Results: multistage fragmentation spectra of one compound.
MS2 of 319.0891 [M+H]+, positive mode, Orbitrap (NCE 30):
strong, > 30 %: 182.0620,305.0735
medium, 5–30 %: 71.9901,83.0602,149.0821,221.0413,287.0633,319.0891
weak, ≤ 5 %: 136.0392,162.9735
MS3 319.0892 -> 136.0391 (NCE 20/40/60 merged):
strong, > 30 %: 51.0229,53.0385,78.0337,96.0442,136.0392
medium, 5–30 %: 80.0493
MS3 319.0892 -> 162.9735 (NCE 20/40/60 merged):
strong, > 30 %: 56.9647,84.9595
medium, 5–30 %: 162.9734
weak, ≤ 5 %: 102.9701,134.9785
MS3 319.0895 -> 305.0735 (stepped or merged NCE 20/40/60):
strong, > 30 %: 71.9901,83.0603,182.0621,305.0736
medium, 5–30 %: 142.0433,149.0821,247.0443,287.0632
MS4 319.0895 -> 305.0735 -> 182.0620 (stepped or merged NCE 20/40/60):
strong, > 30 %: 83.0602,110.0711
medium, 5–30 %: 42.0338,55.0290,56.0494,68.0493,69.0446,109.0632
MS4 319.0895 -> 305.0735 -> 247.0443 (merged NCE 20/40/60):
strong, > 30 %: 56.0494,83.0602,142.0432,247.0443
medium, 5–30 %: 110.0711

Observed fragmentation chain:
C11H19N4O3S2+ -(CH2)-> C10H17N4O3S2+ -(C3H7O3S)-> C7H10N4S+
formula	C11H18N4O3S2
smiles	COCc1nsc(N2CCN(S(=O)(=O)C3CC3)CC2)n1
